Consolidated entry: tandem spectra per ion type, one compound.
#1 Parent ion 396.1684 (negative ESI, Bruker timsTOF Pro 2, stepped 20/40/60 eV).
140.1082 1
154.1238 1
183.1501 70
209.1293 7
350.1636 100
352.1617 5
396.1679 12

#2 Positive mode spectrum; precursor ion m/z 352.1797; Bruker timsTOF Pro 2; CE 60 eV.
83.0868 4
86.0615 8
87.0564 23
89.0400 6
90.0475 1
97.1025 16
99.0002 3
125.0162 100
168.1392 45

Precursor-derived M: 351.1702 from 396.1684 as [M+HCOO]-, 351.1724 from 352.1797 as [M+H]+.
formula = C18H26ClN3O2
fragments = from the [M+HCOO]- precursor, 350.1636 C18H25ClN3O2-, 209.1293 C11H17N2O2-, 183.1501 C10H19N2O-
smiles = O=C(CC1CCCCC1)NCCNC(=O)NCc1ccc(Cl)cc1
